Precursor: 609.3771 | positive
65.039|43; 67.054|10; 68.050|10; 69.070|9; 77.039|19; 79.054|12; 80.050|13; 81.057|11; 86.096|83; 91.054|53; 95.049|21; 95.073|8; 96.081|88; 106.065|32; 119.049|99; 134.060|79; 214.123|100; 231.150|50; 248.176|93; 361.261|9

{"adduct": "[M+H]+", "formula": "C33H48N6O5", "precursor_ion": "C33H49N6O5+", "smiles": "CCC(C)C(NC(=O)C(CC1CCCCC1)NC(=O)c1ccno1)C(=O)NCc1cccc(C(=O)N2CCC(CN)CC2)c1", "instrument": "Orbitrap ID-X, MSn scans merged into one pseudo-MS2", "collision_energy": "NCE 20/30/40/45/60 merged"}
